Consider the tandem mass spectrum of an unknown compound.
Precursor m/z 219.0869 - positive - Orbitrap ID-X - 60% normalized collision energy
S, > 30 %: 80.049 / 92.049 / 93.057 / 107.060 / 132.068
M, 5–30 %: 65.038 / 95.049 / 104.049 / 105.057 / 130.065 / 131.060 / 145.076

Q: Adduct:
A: [M+H]+
Q: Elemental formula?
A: C10H10N4O2
Q: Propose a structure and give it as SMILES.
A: Cc1c(C(=O)O)nnn1Cc1ccncc1
